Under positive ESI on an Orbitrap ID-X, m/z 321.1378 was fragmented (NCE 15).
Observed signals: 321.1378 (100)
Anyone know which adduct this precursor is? [M+H]+. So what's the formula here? C15H20N4O2S.
